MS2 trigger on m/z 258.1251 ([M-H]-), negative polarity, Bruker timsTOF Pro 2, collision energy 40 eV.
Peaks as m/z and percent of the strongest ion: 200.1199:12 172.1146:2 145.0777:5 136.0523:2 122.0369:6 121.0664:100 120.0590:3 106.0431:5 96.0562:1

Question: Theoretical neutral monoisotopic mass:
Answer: 259.1321
Question: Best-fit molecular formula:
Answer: C14H17N3O2
Question: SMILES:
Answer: Cc1cc(C)cc(OCC(=O)Nc2cc(C)n[nH]2)c1
